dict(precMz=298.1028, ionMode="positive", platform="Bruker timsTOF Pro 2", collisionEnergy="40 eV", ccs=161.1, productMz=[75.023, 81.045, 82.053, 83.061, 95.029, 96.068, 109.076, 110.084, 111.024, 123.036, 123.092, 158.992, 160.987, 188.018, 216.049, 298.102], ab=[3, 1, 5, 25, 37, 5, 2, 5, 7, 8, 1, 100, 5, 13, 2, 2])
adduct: [M+H]+
precursor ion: C13H17FN3O2S+
fragments: 158.992 C6H4FO2S+; 95.029 C6H4F+; 83.061 C4H7N2+
formula: C13H16FN3O2S
rdbe: 7
groups: sulfonamide, benzene ring, imidazole, aryl fluoride
smiles: Cc1nccn1CCCNS(=O)(=O)c1ccccc1F
